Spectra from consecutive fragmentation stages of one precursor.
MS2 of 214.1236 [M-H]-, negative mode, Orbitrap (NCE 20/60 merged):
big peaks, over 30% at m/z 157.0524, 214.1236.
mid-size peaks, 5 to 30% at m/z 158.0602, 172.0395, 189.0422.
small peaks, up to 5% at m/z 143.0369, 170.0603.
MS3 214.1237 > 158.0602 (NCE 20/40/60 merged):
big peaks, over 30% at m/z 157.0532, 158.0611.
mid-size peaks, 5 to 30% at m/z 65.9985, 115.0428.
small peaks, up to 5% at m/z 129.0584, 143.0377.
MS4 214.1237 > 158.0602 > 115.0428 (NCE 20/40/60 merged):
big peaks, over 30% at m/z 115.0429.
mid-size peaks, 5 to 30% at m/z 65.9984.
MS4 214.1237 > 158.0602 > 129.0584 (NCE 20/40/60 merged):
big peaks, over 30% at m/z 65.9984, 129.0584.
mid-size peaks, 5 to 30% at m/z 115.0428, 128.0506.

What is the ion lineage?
C14H16NO- -(C4H8)-> C10H8NO- -(C2H3O)-> C8H5N-
C14H16NO- -(C4H8)-> C10H8NO- -(CHO)-> C9H7N-
Formula: C14H17NO
Class: Organoheterocyclic compounds / Quinolines and derivatives
Smiles: CCCCCc1cc(=O)c2ccccc2[nH]1
Name: 2-Pentyl-1H-quinolin-4-one
